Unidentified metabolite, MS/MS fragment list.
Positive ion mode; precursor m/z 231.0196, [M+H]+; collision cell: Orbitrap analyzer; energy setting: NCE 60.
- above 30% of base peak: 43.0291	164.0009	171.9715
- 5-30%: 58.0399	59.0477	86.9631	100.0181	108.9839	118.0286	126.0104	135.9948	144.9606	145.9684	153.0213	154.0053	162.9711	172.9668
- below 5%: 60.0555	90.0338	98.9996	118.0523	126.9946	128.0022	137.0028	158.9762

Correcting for [M+H]+, the parent compound comes out at 231.0196 - 1.0073 = 230.0123 Da.
5 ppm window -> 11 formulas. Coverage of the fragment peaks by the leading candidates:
C8H8Cl2N4 -1.2 ppm, 69%
C6H4ClFN6O +1.8 ppm, 65%
C11H3FN2O3 -1.9 ppm, 25%
C5H11ClN2O4S -2.1 ppm, 39%
The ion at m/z 144.9606 discriminates the candidates: C8H8Cl2N4 gives C6H3Cl2+, while C6H4ClFN6O offers no subformula.
Chosen: C8H8Cl2N4. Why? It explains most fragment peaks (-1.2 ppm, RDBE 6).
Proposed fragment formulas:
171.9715 C7H4Cl2N+, loss of CH5N3
145.9684 C6H4Cl2+, loss of C2H5N4
144.9606 C6H3Cl2+, loss of C2H6N4
135.9948 C7H3ClN+, loss of CH6ClN3
108.9839 C6H2Cl+, loss of C2H7ClN4
100.0181 C7H2N+, loss of CH7Cl2N3
59.0477 CH5N3+, loss of C7H4Cl2N
58.0399 CH4N3+, loss of C7H5Cl2N
43.0291 CH3N2+, loss of C7H6Cl2N2
Bond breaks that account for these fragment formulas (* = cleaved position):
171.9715 *N=Cc1c(Cl)cccc1Cl
145.9684 *c1c(Cl)cccc1Cl
144.9606 *c1c(Cl)cccc1Cl
59.0477 *N=C(N)N
Name: guanabenz; Formula: C8H8Cl2N4; SMILES: NC(N)=NN=Cc1c(Cl)cccc1Cl
